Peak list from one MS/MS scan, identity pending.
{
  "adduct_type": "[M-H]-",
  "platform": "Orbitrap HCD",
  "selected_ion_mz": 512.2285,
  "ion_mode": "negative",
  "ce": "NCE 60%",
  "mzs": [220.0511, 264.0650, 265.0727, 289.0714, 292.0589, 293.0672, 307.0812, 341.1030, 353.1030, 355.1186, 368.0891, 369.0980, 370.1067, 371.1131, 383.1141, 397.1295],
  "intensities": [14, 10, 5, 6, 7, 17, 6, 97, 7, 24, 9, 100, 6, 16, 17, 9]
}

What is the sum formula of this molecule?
C29H31N5O4
SMILES:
COc1cc2c(Nc3ccc(NC(=O)c4ccccc4)cc3)ncnc2cc1OCCCN1CCOCC1
